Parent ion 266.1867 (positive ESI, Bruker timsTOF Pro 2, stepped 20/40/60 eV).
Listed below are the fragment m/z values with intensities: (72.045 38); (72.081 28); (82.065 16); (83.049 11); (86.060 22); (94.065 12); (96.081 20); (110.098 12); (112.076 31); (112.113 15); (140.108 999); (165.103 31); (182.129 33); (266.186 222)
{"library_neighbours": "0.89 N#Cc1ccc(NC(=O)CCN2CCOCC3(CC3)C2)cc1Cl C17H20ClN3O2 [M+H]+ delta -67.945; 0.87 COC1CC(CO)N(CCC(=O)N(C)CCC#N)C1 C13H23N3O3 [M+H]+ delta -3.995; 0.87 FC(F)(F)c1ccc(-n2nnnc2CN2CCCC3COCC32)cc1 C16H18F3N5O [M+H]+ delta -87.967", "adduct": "[M+H]+", "candidate_formulas": "C14H23N3O2 (+1.5 ppm), C12H28NO3P (-4.7 ppm), C7H20FN9O (+7.3 ppm); 7 CHNOPSFCl formulas within 10 ppm", "formula": "C14H23N3O2", "fragments": "182.129 C9H16N3O+, 165.103 C9H13N2O+, 140.108 C8H14NO+, 112.076 C6H10NO+, 72.045 C3H6NO+", "smiles": "C1CC12COCCN(Cc1noc(C(C)(C)C)n1)C2"}
